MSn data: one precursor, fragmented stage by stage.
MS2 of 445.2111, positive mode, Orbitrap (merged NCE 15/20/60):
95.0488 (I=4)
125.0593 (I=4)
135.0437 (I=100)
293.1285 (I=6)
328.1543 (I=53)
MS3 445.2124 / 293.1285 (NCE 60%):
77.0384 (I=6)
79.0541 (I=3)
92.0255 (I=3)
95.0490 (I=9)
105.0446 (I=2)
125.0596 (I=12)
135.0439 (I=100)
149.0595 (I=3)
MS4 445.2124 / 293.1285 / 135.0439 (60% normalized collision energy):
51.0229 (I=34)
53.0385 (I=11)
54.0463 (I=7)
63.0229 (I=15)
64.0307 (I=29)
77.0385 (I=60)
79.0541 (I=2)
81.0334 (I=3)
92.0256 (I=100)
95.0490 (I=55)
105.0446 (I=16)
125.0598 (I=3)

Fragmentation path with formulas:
C27H29N2O4+, minus C9H12O2 gives C18H17N2O2+, minus C10H10N2 gives C8H7O2+
Adduct	[M+H]+
Formula	C27H28N2O4
Smiles	CCOc1ccc(C(CNC(=O)c2ccc(OC)cc2)c2c[nH]c3ccccc23)cc1OC
